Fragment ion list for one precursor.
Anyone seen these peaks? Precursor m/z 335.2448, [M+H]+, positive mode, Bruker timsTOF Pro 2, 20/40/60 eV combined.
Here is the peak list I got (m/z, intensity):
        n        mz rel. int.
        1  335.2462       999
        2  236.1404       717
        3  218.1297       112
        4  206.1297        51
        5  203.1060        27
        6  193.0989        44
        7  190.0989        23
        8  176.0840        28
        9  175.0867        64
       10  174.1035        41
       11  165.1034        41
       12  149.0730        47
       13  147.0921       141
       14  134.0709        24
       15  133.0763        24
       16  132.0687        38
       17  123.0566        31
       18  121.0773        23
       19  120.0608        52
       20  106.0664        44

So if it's [M+H]+, the molecule itself is 335.2448 - 1.0073 = 334.2375 Da.
Within 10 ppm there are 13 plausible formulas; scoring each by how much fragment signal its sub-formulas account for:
C18H30N4O2 +1.9 ppm, 97%
C16H35N2O3P -3.0 ppm, 66%
C17H35ClN2O2 -3.5 ppm, 65%
C14H26N10 +10.0 ppm, 87%
Second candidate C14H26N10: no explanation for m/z 149.0730. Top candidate C18H30N4O2: C8H9N2O+.
best_formula=C18H30N4O2 ppm_error=+1.9 rdbe=6
Sub-formulas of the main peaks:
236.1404 C12H18N3O2+, loss of C6H13N
218.1297 C12H16N3O+, loss of C6H15NO
206.1297 C11H16N3O+, loss of C7H15NO
175.0867 C10H11N2O+, loss of C8H20N2O
147.0921 C9H11N2+, loss of C9H20N2O2
Give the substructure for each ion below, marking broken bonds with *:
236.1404 *CCNC(=O)c1cn(C)nc1C1CCOCC1
Taken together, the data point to CC1CCCCN1CCNC(=O)c1cn(C)nc1C1CCOCC1 (C18H30N4O2).
